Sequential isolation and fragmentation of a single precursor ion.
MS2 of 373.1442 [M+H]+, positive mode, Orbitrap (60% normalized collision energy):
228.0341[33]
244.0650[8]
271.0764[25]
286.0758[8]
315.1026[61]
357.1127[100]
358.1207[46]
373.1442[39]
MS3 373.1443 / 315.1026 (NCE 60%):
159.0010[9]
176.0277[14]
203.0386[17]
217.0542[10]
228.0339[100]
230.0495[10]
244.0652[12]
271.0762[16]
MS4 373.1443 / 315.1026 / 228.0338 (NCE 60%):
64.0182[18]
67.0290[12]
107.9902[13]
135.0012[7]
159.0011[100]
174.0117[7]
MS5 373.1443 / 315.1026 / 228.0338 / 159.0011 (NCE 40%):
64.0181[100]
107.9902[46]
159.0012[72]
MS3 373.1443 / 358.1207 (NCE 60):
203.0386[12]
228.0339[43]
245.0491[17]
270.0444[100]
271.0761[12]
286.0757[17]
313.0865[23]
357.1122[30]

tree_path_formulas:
C17H21N6O2S+, minus C3H6O gives C14H15N6OS+, minus C4H9NO gives C10H6N5S+
C17H21N6O2S+, minus CH3 gives C16H18N6O2S+
Formula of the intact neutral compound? C17H20N6O2S
Structure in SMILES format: CC(C)(O)c1cc2nc(-c3cnc(N)nc3)nc(N3CCOCC3)c2s1
